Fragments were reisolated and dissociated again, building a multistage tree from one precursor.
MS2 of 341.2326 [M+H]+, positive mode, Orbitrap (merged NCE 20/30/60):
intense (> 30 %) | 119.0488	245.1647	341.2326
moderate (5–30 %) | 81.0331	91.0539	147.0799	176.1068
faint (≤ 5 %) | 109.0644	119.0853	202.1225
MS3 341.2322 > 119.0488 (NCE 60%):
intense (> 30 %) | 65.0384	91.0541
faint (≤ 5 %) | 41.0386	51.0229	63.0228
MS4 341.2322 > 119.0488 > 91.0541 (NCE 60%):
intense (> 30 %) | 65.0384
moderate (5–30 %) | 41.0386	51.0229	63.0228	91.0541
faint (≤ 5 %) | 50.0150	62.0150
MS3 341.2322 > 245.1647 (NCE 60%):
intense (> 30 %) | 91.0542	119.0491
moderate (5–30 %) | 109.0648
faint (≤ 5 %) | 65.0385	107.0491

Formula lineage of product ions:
C20H29N4O+ -(C12H22N4)-> C8H7O+ -(CO)-> C7H7+
C20H29N4O+ -(C5H8N2)-> C15H21N2O+
{"formula": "C20H28N4O", "smiles": "Cc1cc(C)n(CCN2CCCN(C(=O)c3ccccc3C)CC2)n1"}
